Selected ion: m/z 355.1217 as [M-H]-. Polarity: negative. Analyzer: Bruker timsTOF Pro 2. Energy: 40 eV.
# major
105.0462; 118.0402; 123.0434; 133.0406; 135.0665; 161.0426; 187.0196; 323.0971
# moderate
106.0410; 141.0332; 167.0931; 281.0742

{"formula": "C18H17FN4O3", "smiles": "c1(-c2ccccc2F)ccc(C(=O)N2CC(OC)C(c3c[nH]nn3)C2)o1"}
